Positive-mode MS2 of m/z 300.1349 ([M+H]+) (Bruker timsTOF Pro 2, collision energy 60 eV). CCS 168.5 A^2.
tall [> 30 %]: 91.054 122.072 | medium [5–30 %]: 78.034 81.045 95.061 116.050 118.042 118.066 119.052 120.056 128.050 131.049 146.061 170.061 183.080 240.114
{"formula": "C16H17N3O3", "rdbe": "10", "smiles": "COC(=O)C1CCc2nnc(C3Cc4ccccc4O3)n2C1"}
